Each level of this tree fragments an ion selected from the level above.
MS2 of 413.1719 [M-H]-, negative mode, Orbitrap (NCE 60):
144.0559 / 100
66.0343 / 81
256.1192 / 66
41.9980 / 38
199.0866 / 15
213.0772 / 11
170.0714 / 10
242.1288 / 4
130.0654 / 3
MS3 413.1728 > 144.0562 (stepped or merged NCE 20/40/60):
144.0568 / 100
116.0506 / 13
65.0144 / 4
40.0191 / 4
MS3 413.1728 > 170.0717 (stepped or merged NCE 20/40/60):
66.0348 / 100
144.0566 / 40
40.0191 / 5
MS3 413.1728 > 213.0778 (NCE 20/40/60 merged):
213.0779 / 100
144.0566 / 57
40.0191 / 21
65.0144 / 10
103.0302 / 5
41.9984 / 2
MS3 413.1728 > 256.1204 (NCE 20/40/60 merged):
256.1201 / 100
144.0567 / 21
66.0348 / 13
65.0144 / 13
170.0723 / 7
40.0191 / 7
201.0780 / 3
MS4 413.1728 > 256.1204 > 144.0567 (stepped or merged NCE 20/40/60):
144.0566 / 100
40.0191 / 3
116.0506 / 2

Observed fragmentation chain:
C23H21N6O2- -(C15H15N3O2)-> C8H6N3-
C23H21N6O2- -(C12H12N2O)-> C11H9N4O-
C23H21N6O2- -(C10H7NO)-> C13H14N5O- -(C5H8N2O)-> C8H6N3-
Suggest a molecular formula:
C23H22N6O2
Identify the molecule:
2-(1H-INDOL-3-YL)-1-{4-[5-(PYRIDIN-4-YL)-1H-PYRAZOLE-3-CARBONYL]PIPERAZIN-1-YL}ETHAN-1-ONE
Enter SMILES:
O=C(Cc1c[nH]c2ccccc12)N1CCN(C(=O)c2cc(-c3ccncc3)n[nH]2)CC1
